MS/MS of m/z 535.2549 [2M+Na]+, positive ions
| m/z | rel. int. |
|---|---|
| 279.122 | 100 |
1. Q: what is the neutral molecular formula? C14H16N4O
2. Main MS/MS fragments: 279.122 C14H16N4NaO+
3. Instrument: Bruker timsTOF Pro 2
4. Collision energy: 20 eV
5. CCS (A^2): 230.8
